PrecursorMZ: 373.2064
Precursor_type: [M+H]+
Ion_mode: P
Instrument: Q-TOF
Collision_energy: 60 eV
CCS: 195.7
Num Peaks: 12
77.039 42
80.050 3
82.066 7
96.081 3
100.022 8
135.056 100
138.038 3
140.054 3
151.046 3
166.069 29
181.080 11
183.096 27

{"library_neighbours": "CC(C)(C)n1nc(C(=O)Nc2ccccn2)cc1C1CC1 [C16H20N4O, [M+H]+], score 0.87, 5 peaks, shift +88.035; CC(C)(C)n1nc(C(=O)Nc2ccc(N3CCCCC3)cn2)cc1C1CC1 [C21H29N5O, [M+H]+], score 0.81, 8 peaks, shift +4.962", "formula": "C20H28N4OS", "fragments": "183.096 C9H15N2S+; 181.080 C9H13N2S+; 166.069 C9H12NS+; 135.056 C7H7N2O+; 100.022 C4H6NS+", "smiles": "Cc1cnc(C2CCN(C(=O)c3cc(C4CC4)n(C(C)(C)C)n3)CC2)s1"}
